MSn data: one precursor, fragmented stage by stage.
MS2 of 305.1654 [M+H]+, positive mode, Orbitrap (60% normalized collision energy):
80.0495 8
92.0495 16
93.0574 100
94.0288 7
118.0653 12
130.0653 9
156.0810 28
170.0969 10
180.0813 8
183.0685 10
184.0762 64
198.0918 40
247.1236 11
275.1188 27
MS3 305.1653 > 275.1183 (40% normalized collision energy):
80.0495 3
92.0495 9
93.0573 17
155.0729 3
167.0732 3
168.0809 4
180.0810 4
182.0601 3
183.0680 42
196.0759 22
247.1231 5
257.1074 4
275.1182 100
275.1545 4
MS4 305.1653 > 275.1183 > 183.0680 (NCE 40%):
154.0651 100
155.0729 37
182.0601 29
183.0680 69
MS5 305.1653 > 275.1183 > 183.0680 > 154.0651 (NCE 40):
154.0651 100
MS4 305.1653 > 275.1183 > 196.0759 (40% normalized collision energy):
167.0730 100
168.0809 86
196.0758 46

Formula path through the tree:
C20H21N2O+ -(C2H6)-> C18H15N2O+ -(C6H6N)-> C12H9NO+ -(CHO)-> C11H8N+
C20H21N2O+ -(C2H6)-> C18H15N2O+ -(C5H5N)-> C13H10NO+
- Candidate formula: C20H20N2O
- Into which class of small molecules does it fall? Pyridines and derivatives
- Putative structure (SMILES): CCC1CC(=Cc2cccnc2)C(=O)C(=Cc2cccnc2)C1
